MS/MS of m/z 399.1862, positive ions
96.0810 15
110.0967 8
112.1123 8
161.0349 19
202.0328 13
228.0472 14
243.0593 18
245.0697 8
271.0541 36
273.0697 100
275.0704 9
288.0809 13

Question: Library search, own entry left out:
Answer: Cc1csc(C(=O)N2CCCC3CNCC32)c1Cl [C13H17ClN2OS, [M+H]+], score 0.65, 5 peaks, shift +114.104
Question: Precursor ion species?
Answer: [M+H]+
Question: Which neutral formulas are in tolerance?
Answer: C16H29F3N4S2 (+0.9 ppm), C20H28ClF5 (-2.6 ppm), C21H26N4O2S (+3.2 ppm), C20H31Cl2F3 (+8.6 ppm), C17H22N10S (+9.9 ppm); 106 CHNOPSFCl formulas within 10 ppm
Question: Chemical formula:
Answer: C21H26N4O2S
Question: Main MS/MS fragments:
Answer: 273.0697 C14H13N2O2S+, 271.0541 C14H11N2O2S+, 161.0349 C8H5N2O2+
Question: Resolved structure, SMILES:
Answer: CNCC1CCCN(C(=O)c2cc(-c3cc(C)sc3C)nc3onc(C)c23)C1
Question: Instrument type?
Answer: Bruker timsTOF Pro 2
Question: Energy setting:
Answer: 40 eV
Question: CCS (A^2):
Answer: 205.1
